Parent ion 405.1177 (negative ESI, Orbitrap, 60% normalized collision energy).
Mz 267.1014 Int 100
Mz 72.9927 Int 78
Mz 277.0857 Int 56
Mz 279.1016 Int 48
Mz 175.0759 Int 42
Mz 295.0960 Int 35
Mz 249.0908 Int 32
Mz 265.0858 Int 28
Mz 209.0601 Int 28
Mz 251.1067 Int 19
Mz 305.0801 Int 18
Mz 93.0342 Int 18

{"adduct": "[M+HCOO]-", "candidate_formulas": "C15H28Cl2FO2P (+1.9 ppm), C13H27ClFN2O2PS (-2.3 ppm), C15H16N6O5 (+3.6 ppm), C19H20O7 (-3.9 ppm), C10H22FN4O7P (-4.2 ppm); 49 CHNOPSFCl formulas within 5 ppm", "formula": "C19H20O7", "class": "Tetralins", "smiles": "CC1CC(=O)C2C(O)(C1)CC(O)C13OC21C(=O)c1cccc(O)c1C3O"}
